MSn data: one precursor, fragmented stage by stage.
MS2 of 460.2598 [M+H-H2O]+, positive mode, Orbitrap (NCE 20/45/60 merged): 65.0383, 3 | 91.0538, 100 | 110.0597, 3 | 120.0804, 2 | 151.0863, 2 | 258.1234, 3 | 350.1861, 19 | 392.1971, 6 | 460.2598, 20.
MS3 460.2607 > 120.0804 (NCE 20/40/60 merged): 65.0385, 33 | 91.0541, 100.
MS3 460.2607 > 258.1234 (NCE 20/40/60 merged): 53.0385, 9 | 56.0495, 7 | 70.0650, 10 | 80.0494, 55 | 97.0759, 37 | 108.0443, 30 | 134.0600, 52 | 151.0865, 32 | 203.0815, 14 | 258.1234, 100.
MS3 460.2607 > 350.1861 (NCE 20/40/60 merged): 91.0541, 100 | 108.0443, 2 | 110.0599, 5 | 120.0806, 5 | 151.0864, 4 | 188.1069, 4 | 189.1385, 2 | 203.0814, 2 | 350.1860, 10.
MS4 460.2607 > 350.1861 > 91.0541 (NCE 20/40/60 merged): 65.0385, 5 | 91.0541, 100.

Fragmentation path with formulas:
C28H34N3O3+ -(C20H24N2O3)-> C8H10N+
C28H34N3O3+ -(C14H18O)-> C14H16N3O2+
C28H34N3O3+ -(C7H10O)-> C21H24N3O2+ -(C14H17N3O2)-> C7H7+
Best-fit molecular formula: C28H35N3O4
Suggested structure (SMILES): COc1ccc(C(=O)N(C2CCCC2)C2(C(=O)NCc3ccccc3)CCN(C(C)=O)CC2)cc1
Structure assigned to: 1-ACETYL-N-BENZYL-4-(N-CYCLOPENTYL4-METHOXYBENZAMIDO)PIPERIDINE-4-CARBOXAMIDE
